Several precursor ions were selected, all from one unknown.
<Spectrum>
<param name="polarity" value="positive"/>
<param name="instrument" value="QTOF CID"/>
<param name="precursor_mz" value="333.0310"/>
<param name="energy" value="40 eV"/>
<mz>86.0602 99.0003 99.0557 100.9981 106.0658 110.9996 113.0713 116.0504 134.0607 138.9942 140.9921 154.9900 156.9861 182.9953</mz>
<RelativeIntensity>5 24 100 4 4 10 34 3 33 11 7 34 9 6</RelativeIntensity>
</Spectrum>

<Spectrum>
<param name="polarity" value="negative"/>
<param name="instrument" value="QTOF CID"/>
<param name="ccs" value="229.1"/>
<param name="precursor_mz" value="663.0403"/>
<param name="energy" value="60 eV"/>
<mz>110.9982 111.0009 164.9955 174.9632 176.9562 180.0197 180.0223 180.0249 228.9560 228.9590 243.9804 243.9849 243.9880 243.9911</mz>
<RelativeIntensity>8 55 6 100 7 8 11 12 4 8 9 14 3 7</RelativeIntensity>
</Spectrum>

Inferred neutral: 332.0237 from 333.0310 as [M+H]+; 332.0238 from 663.0403 as [2M-H]-
Q: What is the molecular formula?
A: C12H13ClN2O5S
Q: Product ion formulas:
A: from the [2M-H]- precursor, 174.9632 C6H4ClO2S-, 111.0009 C6H4Cl-
Q: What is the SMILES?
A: CC1C(=O)N(C)CN1S(=O)(=O)c1ccc(C(=O)O)cc1Cl
